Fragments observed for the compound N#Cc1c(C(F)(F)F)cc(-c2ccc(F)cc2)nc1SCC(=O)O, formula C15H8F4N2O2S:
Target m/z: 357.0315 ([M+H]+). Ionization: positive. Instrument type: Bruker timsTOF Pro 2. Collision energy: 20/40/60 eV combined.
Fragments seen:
# Ion m/z|intensity|ion
311.027|1.00|C14H7F4N2S+
339.021|0.23|C15H7F4N2OS+
357.033|0.20|C15H9F4N2O2S+
242.031|0.17|C13H7FN2S+
267.054|0.14|C13H7F4N2+
291.020|0.13|C14H6F3N2S+
313.029|0.09|
227.042|0.07|
